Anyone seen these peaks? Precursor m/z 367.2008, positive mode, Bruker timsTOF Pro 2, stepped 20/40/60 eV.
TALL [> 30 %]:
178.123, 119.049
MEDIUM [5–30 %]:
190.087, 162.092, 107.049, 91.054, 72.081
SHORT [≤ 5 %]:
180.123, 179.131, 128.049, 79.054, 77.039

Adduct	[M+H]+
Candidate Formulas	C14H27F5N2O3 (-1.8 ppm), C22H26N2O3 (-2.2 ppm), C13H28FN6O3P (-2.5 ppm), C17H29F3N2OS (-4.8 ppm), C13H22F4N8 (+8.7 ppm); 50 CHNOPSFCl formulas within 10 ppm
Formula	C22H26N2O3
Rdbe	11
Smiles	c1ccc2c(c1)OC(C)(C)CN(C(=O)C(C)NC(=O)c1cccc(C)c1)C2
